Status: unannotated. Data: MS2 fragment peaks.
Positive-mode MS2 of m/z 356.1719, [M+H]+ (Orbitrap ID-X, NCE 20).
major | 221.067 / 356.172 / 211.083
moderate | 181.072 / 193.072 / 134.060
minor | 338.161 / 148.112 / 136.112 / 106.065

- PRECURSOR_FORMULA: C18H22N5O3+
- Note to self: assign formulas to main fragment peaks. 221.067 C9H9N4O3+; 193.072 C8H9N4O2+; 181.072 C7H9N4O2+
- The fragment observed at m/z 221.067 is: C9H9N4O3+
- For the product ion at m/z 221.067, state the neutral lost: C9H13N
- Which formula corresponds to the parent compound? C18H21N5O3
- Rings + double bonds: 11
- Classification: Imidazopyrimidines / Purines and purine derivatives
- Tentative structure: CC(C)c1ccc(NC(=O)Cn2cnc3c2c(=O)n(C)c(=O)n3C)cc1
